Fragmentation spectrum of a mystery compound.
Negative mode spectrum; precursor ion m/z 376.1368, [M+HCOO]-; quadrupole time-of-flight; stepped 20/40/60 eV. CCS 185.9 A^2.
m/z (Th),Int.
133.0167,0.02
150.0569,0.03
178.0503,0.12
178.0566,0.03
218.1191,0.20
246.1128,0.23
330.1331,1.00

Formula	C16H20F3NO3
Groups	amide; methoxy; benzene ring; trifluoromethyl
Smiles	COc1ccc(CNC(=O)CC(F)(F)F)cc1OC1CCCC1
